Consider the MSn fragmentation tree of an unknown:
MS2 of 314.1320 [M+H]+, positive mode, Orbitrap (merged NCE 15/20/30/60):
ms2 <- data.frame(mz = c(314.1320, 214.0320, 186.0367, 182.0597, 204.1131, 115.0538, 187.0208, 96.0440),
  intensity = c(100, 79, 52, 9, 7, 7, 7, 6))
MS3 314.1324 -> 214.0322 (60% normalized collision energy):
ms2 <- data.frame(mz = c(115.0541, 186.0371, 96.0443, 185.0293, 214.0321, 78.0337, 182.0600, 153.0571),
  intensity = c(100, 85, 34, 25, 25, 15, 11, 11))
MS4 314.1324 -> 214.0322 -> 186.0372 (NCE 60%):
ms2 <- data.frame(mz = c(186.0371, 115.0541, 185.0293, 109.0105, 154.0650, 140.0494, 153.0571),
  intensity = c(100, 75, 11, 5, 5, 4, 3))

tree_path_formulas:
C17H20N3OS+ -(C5H12N2)-> C12H8NOS+ -(CO)-> C11H8NS+
Anyone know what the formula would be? C17H19N3OS. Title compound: 1-methyl-4-{[2-(phenylsulfanyl)-3-pyridinyl]carbonyl}piperazine. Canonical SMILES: N1(C)CCN(C(=O)c2cccnc2Sc2ccccc2)CC1.
